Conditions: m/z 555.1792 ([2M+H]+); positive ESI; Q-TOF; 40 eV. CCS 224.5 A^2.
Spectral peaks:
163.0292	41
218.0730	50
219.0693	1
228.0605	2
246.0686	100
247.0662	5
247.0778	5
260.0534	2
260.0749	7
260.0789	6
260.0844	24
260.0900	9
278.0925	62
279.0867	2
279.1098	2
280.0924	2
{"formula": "C13H12FN3O3", "precursor_ion": "C26H25F2N6O6+", "rdbe": "9", "name": "methyl 1-(6-fluoro-1H-1,3-benzodiazole-4-amido)cyclopropane-1-carboxylate", "smiles": "COC(=O)C1(NC(=O)c2cc(F)cc3[nH]cnc23)CC1"}
